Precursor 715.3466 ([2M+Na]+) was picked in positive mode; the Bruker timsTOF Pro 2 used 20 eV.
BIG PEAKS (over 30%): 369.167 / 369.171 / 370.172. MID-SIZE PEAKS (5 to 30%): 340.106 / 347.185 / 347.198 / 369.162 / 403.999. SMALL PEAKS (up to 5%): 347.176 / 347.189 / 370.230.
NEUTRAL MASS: 346.1794
FORMULA: C21H22N4O
